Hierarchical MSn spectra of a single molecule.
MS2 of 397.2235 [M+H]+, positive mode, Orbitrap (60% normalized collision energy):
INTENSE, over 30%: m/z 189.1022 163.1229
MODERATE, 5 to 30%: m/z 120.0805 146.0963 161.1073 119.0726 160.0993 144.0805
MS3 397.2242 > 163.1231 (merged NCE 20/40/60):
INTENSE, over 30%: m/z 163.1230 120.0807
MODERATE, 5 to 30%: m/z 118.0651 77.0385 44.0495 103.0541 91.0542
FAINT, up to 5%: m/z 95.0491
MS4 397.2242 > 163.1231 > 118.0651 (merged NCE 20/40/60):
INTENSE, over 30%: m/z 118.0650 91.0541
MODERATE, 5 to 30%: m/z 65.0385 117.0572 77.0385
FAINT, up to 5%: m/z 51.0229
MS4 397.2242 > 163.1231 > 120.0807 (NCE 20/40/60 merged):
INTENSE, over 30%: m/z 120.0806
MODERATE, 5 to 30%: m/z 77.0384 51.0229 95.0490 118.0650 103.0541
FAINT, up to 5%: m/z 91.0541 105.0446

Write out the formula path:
C22H29N4O3+ -(C12H14N2O3)-> C10H15N2+ -(C2H7N)-> C8H8N+
C22H29N4O3+ -(C12H14N2O3)-> C10H15N2+ -(C2H5N)-> C8H10N+
- Which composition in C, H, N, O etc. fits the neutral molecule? C22H28N4O3
- SMILES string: CC(C)C(NC(=O)N1CCN(c2ccccc2)CC1)C(=O)Nc1ccc(O)cc1
